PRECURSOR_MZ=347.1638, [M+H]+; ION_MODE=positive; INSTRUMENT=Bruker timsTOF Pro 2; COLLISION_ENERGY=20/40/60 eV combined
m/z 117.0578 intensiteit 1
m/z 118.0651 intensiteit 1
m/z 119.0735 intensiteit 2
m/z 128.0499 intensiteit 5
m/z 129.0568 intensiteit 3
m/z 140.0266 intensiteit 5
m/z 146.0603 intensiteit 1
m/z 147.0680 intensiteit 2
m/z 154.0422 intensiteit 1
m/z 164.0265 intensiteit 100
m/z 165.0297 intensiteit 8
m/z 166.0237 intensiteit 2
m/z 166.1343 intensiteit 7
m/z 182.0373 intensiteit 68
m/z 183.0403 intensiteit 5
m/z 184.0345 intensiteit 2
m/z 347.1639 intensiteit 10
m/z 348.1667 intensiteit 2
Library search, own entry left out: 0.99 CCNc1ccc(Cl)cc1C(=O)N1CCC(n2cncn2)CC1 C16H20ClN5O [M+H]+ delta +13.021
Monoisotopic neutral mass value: 346.1560
Molecular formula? C18H23ClN4O
Interpreted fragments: 182.0373 C9H9ClNO+, 166.1343 C9H16N3+, 164.0265 C9H7ClN+
Annotated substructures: amide, aniline nitrogen, benzene ring, piperidine, pyrazole, aryl chloride
Candidate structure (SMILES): CCNc1ccc(Cl)cc1C(=O)N1CCC(c2ccnn2C)CC1
